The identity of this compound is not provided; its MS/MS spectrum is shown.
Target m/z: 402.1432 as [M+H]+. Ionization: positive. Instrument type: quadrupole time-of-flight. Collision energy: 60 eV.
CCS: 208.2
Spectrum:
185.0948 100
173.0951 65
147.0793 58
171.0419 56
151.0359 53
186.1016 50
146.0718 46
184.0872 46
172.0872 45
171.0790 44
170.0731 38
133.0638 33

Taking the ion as [M+H]+, the neutral mass is 402.1432 - 1.0073 = 401.1359 Da.
141 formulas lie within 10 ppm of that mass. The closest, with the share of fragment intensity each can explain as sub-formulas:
C16H16FN9O3 -0.2 ppm, 100%
C14H18F3N9S +0.3 ppm, 100%
C18H19F4N3O3 -0.8 ppm, 100%
C21H18F3N3O2 +2.0 ppm, 100%
C19H15N9O2 +2.6 ppm, 100%
Although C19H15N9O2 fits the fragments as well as C21H18F3N3O2 does, the formula is C21H18F3N3O2 (+2.0 ppm, RDBE 13).
Explaining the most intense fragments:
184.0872 C11H10N3+, loss of C10H9F3O2
172.0872 C10H10N3+, loss of C11H9F3O2
171.0419 C9H6F3+, loss of C12H13N3O2
151.0359 C9H5F2+, loss of C12H14FN3O2
146.0718 C8H8N3+, loss of C13H11F3O2
The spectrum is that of N-[2-(oxolan-2-yl)-1H-1,3-benzodiazol-5-yl]-2-(3,4,5-trifluorophenyl)cyclopropane-1-carboxamide, C21H18F3N3O2, SMILES O=C(Nc1ccc2[nH]c(C3CCCO3)nc2c1)C1CC1c1cc(F)c(F)c(F)c1.
